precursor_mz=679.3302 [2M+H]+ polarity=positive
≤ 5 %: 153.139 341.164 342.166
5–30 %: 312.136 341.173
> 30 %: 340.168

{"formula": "C16H25N3O3S", "fragments": "340.168 C16H26N3O3S+", "smiles": "CCOc1ccncc1S(=O)(=O)N1CCCC2CN(C)CCC21", "instrument": "Bruker timsTOF Pro 2", "collision_energy": "40 eV", "ccs": "253.0"}
